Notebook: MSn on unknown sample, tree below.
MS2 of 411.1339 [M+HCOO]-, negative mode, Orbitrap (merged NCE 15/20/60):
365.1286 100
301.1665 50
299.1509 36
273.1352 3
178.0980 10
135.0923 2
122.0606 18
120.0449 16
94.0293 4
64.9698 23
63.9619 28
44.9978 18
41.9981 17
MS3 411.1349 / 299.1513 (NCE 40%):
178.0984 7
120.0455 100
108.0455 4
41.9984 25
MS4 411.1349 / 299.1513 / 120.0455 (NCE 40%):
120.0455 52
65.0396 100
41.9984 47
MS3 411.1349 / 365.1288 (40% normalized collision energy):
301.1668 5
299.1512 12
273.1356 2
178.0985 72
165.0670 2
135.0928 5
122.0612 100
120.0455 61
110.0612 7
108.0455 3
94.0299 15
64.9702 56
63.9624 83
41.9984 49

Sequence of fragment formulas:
C17H23N4O6S-, minus CH4O4S gives C16H19N4O2-, minus C9H13N3O gives C7H6NO-
C17H23N4O6S-, minus CH2O2 gives C16H21N4O4S-
Formula: C16H22N4O4S
Smiles: C(N)(=O)C1CCS(=O)(=O)C12CN(C(=O)c1ccc(NC(C)C)nc1)C2
